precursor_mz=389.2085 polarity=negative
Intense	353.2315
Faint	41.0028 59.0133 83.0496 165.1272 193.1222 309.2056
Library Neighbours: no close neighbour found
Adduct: [M+Cl]-
Candidate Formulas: C13H31FN6O4 (0.0 ppm), C15H35ClN4O3 (-1.9 ppm), C16H30N6O3 (+3.3 ppm), C14H32F2N6S (+3.9 ppm), C20H34O5 (-4.3 ppm); 12 CHNOPSFCl formulas within 5 ppm
Formula: C20H34O5
Class: Eicosanoids
Groups: carboxylic acid; alcohol
Name: (Z)-7-[(1R,3R,5S)-3,5-dihydroxy-2-[(E,3S)-3-hydroxyoct-1-enyl]cyclopentyl]hept-5-enoic acid
Smiles: OC1CC(O)C(C=CC(O)CCCCC)C1CC=CCCCC(=O)O
Instrument: Orbitrap ID-X
Collision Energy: NCE 15/20/60 merged
